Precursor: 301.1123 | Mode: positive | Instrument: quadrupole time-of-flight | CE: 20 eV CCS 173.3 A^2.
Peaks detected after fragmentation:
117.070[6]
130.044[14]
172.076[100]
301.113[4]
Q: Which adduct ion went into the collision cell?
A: [M+H]+
Q: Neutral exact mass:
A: 300.1045
Q: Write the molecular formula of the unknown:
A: C15H16N4OS
Q: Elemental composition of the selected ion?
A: C15H17N4OS+
Q: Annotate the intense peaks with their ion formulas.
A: 172.076 C11H10NO+; 130.044 C4H8N3S+
Q: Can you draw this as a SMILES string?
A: CC(Sc1nnc(CC)[nH]1)c1ncc(-c2ccccc2)o1
